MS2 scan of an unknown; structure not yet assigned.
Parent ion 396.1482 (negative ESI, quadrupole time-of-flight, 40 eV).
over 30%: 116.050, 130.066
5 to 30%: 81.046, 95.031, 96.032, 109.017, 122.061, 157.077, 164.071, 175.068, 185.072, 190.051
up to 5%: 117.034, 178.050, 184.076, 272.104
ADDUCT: [M-H]-
FORMULA: C20H20FN5O3
SMILES: C(c1ccco1)N1CC(C(=O)Nc2nnn(Cc3ccccc3F)c2C)CC1=O
